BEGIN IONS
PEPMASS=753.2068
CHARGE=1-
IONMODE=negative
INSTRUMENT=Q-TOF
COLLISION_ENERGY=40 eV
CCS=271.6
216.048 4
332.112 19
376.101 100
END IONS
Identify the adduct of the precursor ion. [2M-H]-
Neutral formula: C19H17F2NO5
Give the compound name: 2-[3-(difluoromethoxy)-4-methoxybenzamido]-2,3-dihydro-1H-indene-2-carboxylic acid
Structure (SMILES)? C1c2ccccc2CC1(NC(=O)c1ccc(OC)c(OC(F)F)c1)C(=O)O
